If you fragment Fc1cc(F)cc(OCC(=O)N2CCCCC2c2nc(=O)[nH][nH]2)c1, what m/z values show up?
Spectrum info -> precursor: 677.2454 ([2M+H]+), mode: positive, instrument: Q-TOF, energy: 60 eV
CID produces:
High, over 30%: 84.0810	339.1268
Mid, 5 to 30%: 70.0654	124.0504	152.0822	212.0881	254.0923
